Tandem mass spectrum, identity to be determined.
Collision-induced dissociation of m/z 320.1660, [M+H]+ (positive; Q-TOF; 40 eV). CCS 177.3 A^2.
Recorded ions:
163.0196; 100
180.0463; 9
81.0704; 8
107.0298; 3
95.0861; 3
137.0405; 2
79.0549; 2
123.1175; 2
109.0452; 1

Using [M+H]+, the arithmetic 320.1660 - 1.0073 gives 319.1587 Da for M.
Neutral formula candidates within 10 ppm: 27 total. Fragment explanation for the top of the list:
C11H22FN7OS -1.0 ppm, 100%
C18H22FNO3 +1.1 ppm, 100%
C15H23F2NO4 -2.5 ppm, 100%
C14H21N7S +2.5 ppm, 97%
Both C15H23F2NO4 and C18H22FNO3 rationalize the MS/MS pattern to the same extent, and the correct formula is C18H22FNO3 (+1.1 ppm, RDBE 8).
Peak-by-peak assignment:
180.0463 C9H7FNO2+, loss of C9H16O
163.0196 C9H4FO2+, loss of C9H19NO
107.0298 C7H4F+, loss of C11H19NO3
81.0704 C6H9+, loss of C12H14FNO3
This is 5-fluoro-N-{[1-(2-hydroxyethyl)cyclohexyl]methyl}-1-benzofuran-2-carboxamide (C18H22FNO3): C1CCC(CCO)(CNC(=O)c2cc3cc(F)ccc3o2)CC1
